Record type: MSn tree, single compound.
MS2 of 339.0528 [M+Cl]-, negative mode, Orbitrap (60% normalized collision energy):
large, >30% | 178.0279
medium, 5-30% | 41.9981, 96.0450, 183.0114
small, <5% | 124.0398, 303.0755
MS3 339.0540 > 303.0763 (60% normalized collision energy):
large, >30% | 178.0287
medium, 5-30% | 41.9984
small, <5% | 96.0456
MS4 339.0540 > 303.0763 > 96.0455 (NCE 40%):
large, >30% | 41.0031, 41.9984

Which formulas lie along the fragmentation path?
C13H12ClF4N2O2- -(ClH)-> C13H11F4N2O2- -(C8H5F4NO)-> C5H6NO-
Q: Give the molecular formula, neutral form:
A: C13H12F4N2O2
Q: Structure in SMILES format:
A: O=C1CCCC(C(=O)Nc2ccc(F)c(C(F)(F)F)c2)N1
